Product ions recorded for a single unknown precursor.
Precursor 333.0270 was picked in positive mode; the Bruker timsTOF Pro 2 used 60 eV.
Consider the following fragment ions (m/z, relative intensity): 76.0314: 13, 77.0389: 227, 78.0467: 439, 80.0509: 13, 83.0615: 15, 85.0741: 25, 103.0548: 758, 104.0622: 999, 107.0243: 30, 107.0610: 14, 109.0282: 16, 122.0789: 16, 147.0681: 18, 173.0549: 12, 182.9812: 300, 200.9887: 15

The [M+H]+ assignment implies a neutral mass of 333.0270 - 1.0073 = 332.0197 Da.
Elemental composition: C12H17BrN2O2S, +0.9 ppm, RDBE 5.
Assign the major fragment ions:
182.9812 C8H8Br+, loss of C4H10N2O2S
104.0622 C8H8+, loss of C4H10BrN2O2S
103.0548 C8H7+, loss of C4H11BrN2O2S
77.0389 C6H5+, loss of C6H13BrN2O2S; phenyl
Fragment-to-structure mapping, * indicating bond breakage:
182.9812 *c1cc(C)c(Br)cc1C
104.0622 *c1cc(C)c(*)cc1C
103.0548 *c1cc(C)c(*)cc1C
Name: (3R)-1-(4-bromo-2,5-dimethylbenzenesulfonyl)pyrrolidin-3-amine; Formula: C12H17BrN2O2S; SMILES: Cc1cc(S(=O)(=O)N2CCC(N)C2)c(C)cc1Br
